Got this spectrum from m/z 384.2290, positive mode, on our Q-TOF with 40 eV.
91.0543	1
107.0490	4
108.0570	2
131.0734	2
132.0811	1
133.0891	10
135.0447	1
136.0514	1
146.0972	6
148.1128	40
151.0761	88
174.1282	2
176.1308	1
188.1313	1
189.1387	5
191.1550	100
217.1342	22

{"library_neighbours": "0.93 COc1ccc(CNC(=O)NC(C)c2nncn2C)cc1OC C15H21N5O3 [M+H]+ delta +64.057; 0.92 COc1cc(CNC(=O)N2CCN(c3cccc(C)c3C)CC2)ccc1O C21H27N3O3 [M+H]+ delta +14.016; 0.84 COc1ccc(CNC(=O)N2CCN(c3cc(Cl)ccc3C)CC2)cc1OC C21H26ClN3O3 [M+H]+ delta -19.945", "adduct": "[M+H]+", "neutral_mass": "383.2209", "formula": "C22H29N3O3", "fragments": "191.1550 C12H19N2+; 151.0761 C9H11O2+; 148.1128 C10H14N+", "smiles": "COc1ccc(CNC(=O)N2CCN(c3cccc(C)c3C)CC2)cc1OC"}
